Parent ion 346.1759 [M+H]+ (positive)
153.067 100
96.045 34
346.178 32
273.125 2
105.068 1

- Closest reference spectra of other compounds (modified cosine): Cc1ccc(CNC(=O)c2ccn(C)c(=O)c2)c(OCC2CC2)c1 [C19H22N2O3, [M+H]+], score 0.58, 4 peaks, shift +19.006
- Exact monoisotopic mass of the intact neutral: 345.1689
- Top-ranked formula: C18H23N3O4
- Peak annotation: 153.067 C7H9N2O2+; 96.045 C5H6NO+
- Sum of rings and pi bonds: 9
- What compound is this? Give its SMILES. COc1cccc(C2CN(Cc3cn(C)c(=O)n(C)c3=O)CCO2)c1
- Which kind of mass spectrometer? Bruker timsTOF Pro 2
- CE: 20/40/60 eV combined
- Collision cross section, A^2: 178.5
